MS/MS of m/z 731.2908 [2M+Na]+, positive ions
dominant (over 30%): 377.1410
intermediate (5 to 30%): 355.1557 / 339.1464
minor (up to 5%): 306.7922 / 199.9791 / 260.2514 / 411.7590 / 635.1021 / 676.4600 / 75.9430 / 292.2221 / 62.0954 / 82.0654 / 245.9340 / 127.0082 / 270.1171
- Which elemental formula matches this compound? C19H22N4OS
- What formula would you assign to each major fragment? 377.1410 C19H22N4NaOS+
- Equivalents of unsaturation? 11
- What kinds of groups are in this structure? amide, benzene ring, pyrazole, thiazole
- Title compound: 2-tert-butyl-N-{[4-(1-methyl-1H-pyrazol-5-yl)phenyl]methyl}-1,3-thiazole-5-carboxamide
- Any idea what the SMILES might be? Cn1nccc1-c1ccc(CNC(=O)c2cnc(C(C)(C)C)s2)cc1
- Which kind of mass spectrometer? Bruker timsTOF Pro 2
- Which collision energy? 60 eV
- CCS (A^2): 267.8
